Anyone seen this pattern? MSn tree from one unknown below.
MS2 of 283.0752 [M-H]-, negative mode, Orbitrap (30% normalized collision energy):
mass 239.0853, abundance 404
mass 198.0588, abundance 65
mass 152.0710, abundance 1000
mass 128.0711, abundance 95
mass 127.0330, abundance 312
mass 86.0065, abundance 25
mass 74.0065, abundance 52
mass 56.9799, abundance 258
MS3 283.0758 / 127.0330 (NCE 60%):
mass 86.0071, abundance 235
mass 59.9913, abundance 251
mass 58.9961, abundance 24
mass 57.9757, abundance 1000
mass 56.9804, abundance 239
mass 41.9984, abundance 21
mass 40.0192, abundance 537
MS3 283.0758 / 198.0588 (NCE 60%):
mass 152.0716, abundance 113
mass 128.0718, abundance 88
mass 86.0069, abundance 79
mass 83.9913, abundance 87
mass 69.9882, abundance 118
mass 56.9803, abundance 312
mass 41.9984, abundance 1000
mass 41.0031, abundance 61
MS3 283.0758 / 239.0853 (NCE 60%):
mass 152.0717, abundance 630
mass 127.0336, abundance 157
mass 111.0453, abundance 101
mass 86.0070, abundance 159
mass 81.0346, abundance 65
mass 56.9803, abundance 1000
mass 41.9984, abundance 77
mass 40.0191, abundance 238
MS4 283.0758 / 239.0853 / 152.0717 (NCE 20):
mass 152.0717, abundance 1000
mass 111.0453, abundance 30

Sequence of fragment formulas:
C12H15N2O4S-, minus C7H8O4 gives C5H7N2S-
C12H15N2O4S-, minus CO2 gives C11H15N2O2S-
{"formula": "C12H16N2O4S", "smiles": "O=C(O)c1csc(CCNC(=O)C2CCCCO2)n1"}
